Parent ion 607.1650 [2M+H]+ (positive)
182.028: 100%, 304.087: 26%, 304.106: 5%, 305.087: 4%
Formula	C13H13N5O2S
Rdbe	10
Instrument	Bruker timsTOF Pro 2
Collision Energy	40 eV
Ccs	240.5
